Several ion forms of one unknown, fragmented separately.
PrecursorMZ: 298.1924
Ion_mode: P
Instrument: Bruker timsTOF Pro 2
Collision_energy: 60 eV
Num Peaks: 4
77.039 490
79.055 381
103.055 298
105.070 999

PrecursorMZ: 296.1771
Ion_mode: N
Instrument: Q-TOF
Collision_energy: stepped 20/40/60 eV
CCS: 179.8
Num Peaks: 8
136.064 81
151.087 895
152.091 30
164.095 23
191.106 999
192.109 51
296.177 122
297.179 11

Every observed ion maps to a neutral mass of 297.1851 from 298.1924 as [M+H]+, 297.1844 from 296.1771 as [M-H]-.
formula	C18H23N3O
fragments	from the [M+H]+ precursor, 105.070 C8H9+, 103.055 C8H7+, 79.055 C6H7+, 77.039 C6H5+
smiles	Cc1cccc(Cn2nc(C(C)(C)C)c(CCC#N)c2O)c1
